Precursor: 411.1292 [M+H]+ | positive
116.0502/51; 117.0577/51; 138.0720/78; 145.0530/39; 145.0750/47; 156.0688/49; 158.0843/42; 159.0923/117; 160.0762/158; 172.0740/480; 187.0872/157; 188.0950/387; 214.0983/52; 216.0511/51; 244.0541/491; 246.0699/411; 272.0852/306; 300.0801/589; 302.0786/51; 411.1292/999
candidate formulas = C21H19FN4O2S (+1.6 ppm), C18H17F3N4O4 (+4.2 ppm), C12H26F3N4O2PS2 (+7.9 ppm); 206 CHNOPSFCl formulas within 10 ppm
formula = C21H19FN4O2S
fragments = 300.0801 C15H14N3O2S+, 272.0852 C14H14N3OS+, 246.0699 C12H12N3OS+, 244.0541 C12H10N3OS+, 138.0720 C8H9FN+
smiles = COc1ccc2c(C)cc3nnc(SC(C)C(=O)Nc4ccccc4F)n3c2c1
name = N-(2-fluorophenyl)-2-({8-methoxy-5-methyl-[1,2,4]triazolo[4,3-a]quinolin-1-yl}sulfanyl)propanamide
instrument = Bruker timsTOF Pro 2
collision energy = stepped 20/40/60 eV
ccs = 185.7
